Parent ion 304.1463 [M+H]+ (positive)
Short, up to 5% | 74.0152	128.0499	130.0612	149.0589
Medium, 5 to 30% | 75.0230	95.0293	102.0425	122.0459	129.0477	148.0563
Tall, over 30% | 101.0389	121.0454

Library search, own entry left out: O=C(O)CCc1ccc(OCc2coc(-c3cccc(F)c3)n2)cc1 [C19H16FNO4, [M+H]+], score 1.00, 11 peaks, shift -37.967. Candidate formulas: C17H22NO2P (+0.7 ppm), C16H18FN3O2 (+2.4 ppm), C8H23ClFN7S (-5.9 ppm), C12H24ClF2NO3 (-7.4 ppm); 27 CHNOPSFCl formulas within 10 ppm. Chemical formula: C16H18FN3O2. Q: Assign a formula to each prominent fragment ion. 148.0563 C9H7FN+; 128.0499 C9H6N+; 95.0293 C6H4F+; 75.0230 C6H3+. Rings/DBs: 9. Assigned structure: CC(=O)N1CCN(Cc2coc(-c3cccc(F)c3)n2)CC1. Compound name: 1-(4-{[2-(3-fluorophenyl)-1,3-oxazol-4-yl]methyl}piperazin-1-yl)ethan-1-one. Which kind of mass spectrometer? Bruker timsTOF Pro 2. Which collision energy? 60 eV. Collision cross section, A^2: 174.4.
